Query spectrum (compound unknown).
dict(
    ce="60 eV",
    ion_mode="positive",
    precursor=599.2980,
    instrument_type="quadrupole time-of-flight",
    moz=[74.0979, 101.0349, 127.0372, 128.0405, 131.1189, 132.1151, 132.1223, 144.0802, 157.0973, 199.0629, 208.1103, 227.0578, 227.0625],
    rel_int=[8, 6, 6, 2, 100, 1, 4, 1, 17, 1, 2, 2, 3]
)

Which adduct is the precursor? [2M+H]+
What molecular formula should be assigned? C14H19F2N3O2
Structure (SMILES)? CC(C)CNC(=O)CNC(=O)NCc1cc(F)ccc1F
